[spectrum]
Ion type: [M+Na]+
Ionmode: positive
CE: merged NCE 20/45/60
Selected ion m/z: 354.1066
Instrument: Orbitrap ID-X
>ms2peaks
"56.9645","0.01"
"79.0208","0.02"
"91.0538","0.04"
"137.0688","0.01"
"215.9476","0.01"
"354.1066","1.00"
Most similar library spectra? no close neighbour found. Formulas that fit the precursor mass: C11H20F3N3O3S (-1.1 ppm), C13H18FN3O6 (-1.8 ppm), C19H16F3NO (-3.1 ppm); 27 CHNOPSFCl formulas within 5 ppm. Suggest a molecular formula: C11H20F3N3O3S. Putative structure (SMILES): CCNC(=O)CN1CC(C(F)(F)F)C(S(=O)(=O)N(C)C)C1.
